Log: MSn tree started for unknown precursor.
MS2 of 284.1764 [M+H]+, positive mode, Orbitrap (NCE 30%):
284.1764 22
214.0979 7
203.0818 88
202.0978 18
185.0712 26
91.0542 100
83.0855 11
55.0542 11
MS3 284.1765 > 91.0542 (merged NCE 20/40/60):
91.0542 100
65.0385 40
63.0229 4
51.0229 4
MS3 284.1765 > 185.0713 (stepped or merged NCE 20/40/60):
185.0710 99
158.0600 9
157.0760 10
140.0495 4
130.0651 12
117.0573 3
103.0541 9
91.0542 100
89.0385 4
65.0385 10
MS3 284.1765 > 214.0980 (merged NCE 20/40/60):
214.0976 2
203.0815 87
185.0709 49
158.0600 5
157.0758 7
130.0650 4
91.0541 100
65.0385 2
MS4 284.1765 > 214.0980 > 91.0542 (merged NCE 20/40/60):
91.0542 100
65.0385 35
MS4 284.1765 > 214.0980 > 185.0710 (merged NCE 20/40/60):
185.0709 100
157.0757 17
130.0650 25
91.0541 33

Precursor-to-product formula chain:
C17H22N3O+ -(C10H15N3O)-> C7H7+
C17H22N3O+ -(C6H13N)-> C11H9N2O+
C17H22N3O+ -(C5H10)-> C12H12N3O+ -(C5H5N3O)-> C7H7+
C17H22N3O+ -(C5H10)-> C12H12N3O+ -(CH3N)-> C11H9N2O+
{"formula": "C17H21N3O", "smiles": "CC1(C)CCCN1C(=O)c1ccn(Cc2ccccc2)n1"}
